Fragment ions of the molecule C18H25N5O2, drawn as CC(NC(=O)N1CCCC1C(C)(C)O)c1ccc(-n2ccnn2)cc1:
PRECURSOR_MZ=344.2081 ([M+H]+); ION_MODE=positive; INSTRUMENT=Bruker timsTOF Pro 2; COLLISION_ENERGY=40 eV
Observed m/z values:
strong (>30%): 104.0631 [C8H8+] 112.1128 [C7H14N+] 144.0816
medium (5-30%): 103.0552 [C8H7+] 117.0708 155.1181 [C8H15N2O+]
weak (<5%): 97.0894 [C6H11N+]
